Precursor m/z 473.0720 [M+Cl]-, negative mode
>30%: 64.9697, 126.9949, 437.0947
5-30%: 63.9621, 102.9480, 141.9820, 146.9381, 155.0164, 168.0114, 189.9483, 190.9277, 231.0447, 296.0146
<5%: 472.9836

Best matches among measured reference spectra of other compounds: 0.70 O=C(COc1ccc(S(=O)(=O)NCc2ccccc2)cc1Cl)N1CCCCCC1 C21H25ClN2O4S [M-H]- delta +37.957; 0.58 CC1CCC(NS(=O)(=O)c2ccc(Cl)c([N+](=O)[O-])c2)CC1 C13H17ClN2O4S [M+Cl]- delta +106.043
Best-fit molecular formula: C20H23ClN2O5S
Which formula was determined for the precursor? C20H23Cl2N2O5S-
Total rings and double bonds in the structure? 10
Which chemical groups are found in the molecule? amide; sulfonamide; benzene ring; aryl chloride
Give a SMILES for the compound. O=C(COc1ccc(S(=O)(=O)NCc2ccccc2)cc1Cl)NCC1CCCO1
Instrument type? Orbitrap ID-X
Which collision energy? NCE 15/20/60 merged
